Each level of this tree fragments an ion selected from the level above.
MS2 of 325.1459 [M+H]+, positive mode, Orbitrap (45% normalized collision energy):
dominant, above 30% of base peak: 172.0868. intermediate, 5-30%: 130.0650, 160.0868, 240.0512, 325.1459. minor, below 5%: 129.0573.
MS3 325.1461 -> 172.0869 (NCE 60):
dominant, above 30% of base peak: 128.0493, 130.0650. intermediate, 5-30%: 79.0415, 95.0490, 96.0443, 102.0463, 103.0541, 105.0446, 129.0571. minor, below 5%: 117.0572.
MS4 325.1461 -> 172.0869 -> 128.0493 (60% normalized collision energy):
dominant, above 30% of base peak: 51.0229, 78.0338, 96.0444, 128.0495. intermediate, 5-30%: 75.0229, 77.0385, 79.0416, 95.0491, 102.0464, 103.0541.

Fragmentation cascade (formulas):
C18H18FN4O+ -(C8H8FNO)-> C10H10N3+ -(CH4N2)-> C9H6N+
Best-fit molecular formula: C18H17FN4O
In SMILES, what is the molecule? C(=O)(Cc1ccc(F)cc1)NCc1cc(-c2ccccn2)nn1C
